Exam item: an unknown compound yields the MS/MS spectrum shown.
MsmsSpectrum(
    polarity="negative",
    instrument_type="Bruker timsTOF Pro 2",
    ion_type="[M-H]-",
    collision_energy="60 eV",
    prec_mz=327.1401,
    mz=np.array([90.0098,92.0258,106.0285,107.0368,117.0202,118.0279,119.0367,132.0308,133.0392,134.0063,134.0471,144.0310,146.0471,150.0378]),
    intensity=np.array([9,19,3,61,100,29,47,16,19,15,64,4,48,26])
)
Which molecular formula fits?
C16H20N6S
Compound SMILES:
CSc1ccc(C(CNc2ncnc3nc[nH]c23)N(C)C)cc1
What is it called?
N-[2-(dimethylamino)-2-[4-(methylsulfanyl)phenyl]ethyl]-7H-purin-6-amine
